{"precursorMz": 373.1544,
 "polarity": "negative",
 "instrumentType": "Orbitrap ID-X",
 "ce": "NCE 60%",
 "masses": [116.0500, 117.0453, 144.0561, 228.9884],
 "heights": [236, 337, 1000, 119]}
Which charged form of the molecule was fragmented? [M+Cl]-
Assigned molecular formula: C18H22N6O
Label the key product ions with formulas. 144.0561 C8H6N3-, 117.0453 C7H5N2-
Structure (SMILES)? CC(C)c1cc(C(=O)NCCn2cc(-c3ccccc3)nn2)n(C)n1
